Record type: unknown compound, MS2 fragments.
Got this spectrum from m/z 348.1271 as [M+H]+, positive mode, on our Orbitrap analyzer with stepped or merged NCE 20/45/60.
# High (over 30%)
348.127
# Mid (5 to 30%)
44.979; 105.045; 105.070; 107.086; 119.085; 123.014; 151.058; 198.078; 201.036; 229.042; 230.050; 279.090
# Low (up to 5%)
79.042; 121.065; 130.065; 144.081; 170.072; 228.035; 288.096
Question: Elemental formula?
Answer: C19H17N5S
Question: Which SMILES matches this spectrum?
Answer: Cc1ccc(C)c(CSc2ccc3nnc(-c4cccnc4)n3n2)c1
